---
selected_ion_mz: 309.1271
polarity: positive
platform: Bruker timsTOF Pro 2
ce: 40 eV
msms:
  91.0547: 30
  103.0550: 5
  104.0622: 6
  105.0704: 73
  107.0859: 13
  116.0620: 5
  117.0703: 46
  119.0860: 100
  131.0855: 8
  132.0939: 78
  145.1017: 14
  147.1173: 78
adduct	[M+H]+
formula	C15H20N2O3S
smiles	Cc1ccc(C(C)(C)C)cc1S(=O)(=O)Nc1cnoc1C
